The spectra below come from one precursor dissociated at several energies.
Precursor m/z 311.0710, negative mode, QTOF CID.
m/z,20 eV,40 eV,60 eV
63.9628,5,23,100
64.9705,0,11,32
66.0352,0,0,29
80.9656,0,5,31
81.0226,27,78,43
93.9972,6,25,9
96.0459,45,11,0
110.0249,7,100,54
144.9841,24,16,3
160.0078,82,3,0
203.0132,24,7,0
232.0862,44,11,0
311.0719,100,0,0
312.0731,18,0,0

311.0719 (C13H15N2O5S-) is most intense at low collision energy but is overtaken by 63.9628 (O2S-) at high collision energy.
Q: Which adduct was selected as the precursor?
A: [M-H]-
Q: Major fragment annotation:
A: 203.0132 C6H7N2O4S-, 160.0078 C5H6NO3S-, 144.9841 C4H3NO3S-, 110.0249 C5H4NO2-, 93.9972 CH4NO2S-, 81.0226 C4H3NO-, 66.0352 C4H4N-, 64.9705 HO2S-
Q: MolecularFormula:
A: C13H16N2O5S
Q: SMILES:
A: CNS(=O)(=O)c1ccc(C(=O)NC(C)Cc2ccco2)o1
